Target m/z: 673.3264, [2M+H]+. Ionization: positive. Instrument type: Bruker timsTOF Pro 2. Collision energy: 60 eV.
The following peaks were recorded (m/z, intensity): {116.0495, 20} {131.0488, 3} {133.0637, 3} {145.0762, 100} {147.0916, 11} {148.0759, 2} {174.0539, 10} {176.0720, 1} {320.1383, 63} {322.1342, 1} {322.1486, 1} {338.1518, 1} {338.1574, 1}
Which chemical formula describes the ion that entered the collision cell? C38H41N8O4+
Which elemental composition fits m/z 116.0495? C8H6N+
Composition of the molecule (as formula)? C19H20N4O2
Putative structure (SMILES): C(c1cccc(C#N)c1)N(C)C(=O)NCCc1cccc(C(N)=O)c1
